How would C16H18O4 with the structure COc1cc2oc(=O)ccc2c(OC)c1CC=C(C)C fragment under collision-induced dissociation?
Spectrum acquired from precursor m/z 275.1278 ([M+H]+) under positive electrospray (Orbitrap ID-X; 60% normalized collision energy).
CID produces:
Dominant [> 30 %]: 217.050 [C12H9O4+] 205.049 [C11H9O4+] 161.060 [C10H9O2+]
Intermediate [5–30 %]: 245.081 [C14H13O4+] 191.034 [C10H7O4+] 189.054 [C11H9O3+] 175.039 [C10H7O3+] 69.070 [C5H9+]
